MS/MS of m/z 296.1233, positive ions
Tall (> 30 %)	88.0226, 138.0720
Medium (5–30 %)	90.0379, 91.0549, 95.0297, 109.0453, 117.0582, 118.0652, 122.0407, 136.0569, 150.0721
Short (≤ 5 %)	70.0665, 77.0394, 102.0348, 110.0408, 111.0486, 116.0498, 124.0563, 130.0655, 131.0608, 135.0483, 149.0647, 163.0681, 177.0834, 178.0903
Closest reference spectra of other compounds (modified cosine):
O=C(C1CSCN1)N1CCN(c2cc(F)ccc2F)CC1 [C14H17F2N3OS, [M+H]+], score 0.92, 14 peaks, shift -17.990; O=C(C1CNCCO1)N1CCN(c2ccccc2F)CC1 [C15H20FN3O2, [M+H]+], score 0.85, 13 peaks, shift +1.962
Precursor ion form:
[M+H]+
Monoisotopic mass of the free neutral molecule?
295.1155
Formula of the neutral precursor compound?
C14H18FN3OS
State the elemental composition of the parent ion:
C14H19FN3OS+
Fragment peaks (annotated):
150.0721 C9H9FN+; 138.0720 C8H9FN+; 136.0569 C8H7FN+; 122.0407 C7H5FN+; 109.0453 C7H6F+; 95.0297 C6H4F+; 90.0379 C3H8NS+; 88.0226 C3H6NS+
Propose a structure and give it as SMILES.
O=C(C1CSCN1)N1CCN(c2ccccc2F)CC1
Instrument:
Bruker timsTOF Pro 2
Energy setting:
60 eV
CCS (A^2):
171.5
